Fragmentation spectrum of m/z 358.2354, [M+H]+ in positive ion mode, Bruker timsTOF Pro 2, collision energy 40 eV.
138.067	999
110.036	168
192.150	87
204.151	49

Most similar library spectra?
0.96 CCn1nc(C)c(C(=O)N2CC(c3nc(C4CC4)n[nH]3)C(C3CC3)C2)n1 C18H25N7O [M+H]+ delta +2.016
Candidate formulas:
C18H27N7O (+1.2 ppm), C17H31F4NO2 (-2.7 ppm), C15H33F2N3O2S (+5.5 ppm); 27 CHNOPSFCl formulas within 10 ppm
Assigned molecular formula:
C18H27N7O
Major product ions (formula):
204.151 C12H18N3+; 192.150 C11H18N3+; 138.067 C6H8N3O+; 110.036 C4H4N3O+
Inferred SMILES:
CCn1nc(C)c(C(=O)N2CC(c3nc(C(C)C)n[nH]3)C(C3CC3)C2)n1
